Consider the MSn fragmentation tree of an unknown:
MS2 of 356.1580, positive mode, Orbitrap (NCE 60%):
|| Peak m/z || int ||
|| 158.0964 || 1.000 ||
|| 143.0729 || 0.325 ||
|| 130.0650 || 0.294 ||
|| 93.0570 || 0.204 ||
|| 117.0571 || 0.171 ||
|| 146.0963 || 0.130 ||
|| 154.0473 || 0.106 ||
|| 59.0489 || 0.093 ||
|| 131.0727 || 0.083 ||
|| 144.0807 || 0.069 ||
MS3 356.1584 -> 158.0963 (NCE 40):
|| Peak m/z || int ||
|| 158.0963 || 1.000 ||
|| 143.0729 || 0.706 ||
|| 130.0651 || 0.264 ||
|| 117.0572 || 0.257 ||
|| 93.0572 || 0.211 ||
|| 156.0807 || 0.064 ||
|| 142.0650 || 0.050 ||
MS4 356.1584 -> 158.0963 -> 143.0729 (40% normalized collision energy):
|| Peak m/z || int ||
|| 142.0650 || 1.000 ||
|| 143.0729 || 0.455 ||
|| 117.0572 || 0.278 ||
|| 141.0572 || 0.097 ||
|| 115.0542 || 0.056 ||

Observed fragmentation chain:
C17H21F3N3O2+ -(C6H9F3N2O2)-> C11H12N+ -(CH3)-> C10H9N+
Q: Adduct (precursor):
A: [M+H-H2O]+
Q: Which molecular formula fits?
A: C17H22F3N3O3
Q: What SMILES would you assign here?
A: c1cccnc1CC1(O)CCN(C(=O)C(C)(C)NC(=O)C(F)(F)F)CC1
